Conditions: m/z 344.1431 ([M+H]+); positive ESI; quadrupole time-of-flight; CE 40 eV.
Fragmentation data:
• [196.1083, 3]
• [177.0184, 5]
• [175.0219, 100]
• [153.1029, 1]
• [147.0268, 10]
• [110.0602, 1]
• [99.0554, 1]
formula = C18H21N3O2S
smiles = C1CNC(=O)N1C1CCCN(C(=O)c2sc3ccccc3c2C)C1
